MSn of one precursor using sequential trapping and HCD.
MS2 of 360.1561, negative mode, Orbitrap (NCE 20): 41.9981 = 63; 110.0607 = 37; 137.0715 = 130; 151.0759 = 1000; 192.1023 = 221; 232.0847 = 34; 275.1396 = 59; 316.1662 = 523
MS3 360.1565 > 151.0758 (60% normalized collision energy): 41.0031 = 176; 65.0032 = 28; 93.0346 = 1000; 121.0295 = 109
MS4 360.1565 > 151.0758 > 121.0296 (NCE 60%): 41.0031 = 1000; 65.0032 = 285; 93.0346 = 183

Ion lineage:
C18H22N3O5- -(C9H11N3O3)-> C9H11O2- -(C2H6)-> C7H5O2-
So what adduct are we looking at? [M-H]-
Identify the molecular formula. C18H23N3O5
Annotated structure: COc1cc(OC)cc(C(C(=O)O)N2CCCC(c3nc(C)no3)C2)c1
Structure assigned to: 2-(3,5-dimethoxyphenyl)-2-[3-(3-methyl-1,2,4-oxadiazol-5-yl)piperidin-1-yl]acetic acid
